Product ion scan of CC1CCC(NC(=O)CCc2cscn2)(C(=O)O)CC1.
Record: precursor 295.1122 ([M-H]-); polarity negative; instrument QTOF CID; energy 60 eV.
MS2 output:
{85.011, 244}  {94.032, 65}  {96.999, 999}[C4H3NS-]  {106.029, 83}[C6H4NO-]  {112.021, 66}[C5H6NS-]  {156.098, 69}
